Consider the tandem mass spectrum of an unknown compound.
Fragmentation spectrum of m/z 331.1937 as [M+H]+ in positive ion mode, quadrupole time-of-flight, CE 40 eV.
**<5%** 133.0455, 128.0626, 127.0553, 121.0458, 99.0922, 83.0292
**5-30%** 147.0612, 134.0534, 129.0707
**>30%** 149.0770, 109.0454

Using [M+H]+, the arithmetic 331.1937 - 1.0073 gives 330.1864 Da for M.
Accurate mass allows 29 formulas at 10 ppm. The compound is C18H23FN4O (+2.5 ppm, 9 rings plus double bonds).
Going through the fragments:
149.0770 C10H10F+, loss of C8H14N4O
147.0612 C10H8F+, loss of C8H16N4O
134.0534 C9H7F+, loss of C9H17N4O
109.0454 C7H6F+, loss of C11H18N4O; fluorobenzyl
99.0922 C5H11N2+, loss of C13H13FN2O
Interpreted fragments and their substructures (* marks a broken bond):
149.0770 *CC1CC1c1ccc(F)cc1
147.0612 *CC1CC1c1ccc(F)cc1
134.0534 *C1CC1c1ccc(F)cc1
109.0454 *C(*)c1ccc(F)cc1
Everything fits n1oc(C2CN(CC3CC3c3ccc(F)cc3)CCN2C)nc1C, a C18H23FN4O molecule.
